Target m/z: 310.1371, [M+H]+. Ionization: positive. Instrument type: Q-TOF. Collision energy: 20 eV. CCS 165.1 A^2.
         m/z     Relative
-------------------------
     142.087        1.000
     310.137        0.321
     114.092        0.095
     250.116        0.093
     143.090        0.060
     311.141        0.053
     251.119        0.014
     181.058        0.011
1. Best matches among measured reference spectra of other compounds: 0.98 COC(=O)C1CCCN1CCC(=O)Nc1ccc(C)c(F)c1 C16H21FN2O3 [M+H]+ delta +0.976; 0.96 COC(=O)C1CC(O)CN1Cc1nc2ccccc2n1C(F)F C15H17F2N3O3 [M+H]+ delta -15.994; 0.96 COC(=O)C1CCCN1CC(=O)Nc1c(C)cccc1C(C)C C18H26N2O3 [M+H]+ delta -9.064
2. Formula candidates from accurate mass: C16H21FNO2P (+1.4 ppm), C15H17F2N3O2 (+3.0 ppm), C8H14F3N9O (+8.0 ppm), C20H17F2N (-10.0 ppm); 31 CHNOPSFCl formulas within 10 ppm
3. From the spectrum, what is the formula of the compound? C15H17F2N3O2
4. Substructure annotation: ester, methoxy, tertiary amine, benzene ring, pyrrolidine, imidazole
5. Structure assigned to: methyl 1-{[1-(difluoromethyl)-1H-1,3-benzodiazol-2-yl]methyl}pyrrolidine-2-carboxylate
6. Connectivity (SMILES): COC(=O)C1CCCN1Cc1nc2ccccc2n1C(F)F
